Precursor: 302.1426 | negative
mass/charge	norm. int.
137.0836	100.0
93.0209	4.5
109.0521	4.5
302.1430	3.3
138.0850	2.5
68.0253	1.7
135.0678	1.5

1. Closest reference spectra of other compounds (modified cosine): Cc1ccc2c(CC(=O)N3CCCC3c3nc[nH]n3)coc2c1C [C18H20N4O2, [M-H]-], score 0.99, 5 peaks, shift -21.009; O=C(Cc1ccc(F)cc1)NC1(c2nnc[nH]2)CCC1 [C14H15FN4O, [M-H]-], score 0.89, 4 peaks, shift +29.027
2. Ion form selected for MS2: [M-H]-
3. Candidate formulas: C7H20ClF2N9 (+0.2 ppm), C15H18FN5O (+1.1 ppm), C13H23FN3O2P (-4.3 ppm), C10H24F2N3O3P (-8.1 ppm); 22 CHNOPSFCl formulas within 10 ppm
4. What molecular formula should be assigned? C15H18FN5O
5. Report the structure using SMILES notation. O=C(NCCc1ccc(F)cc1)N1CCCC1c1nc[nH]n1
6. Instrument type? Bruker timsTOF Pro 2
7. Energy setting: stepped 20/40/60 eV
8. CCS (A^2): 170.2
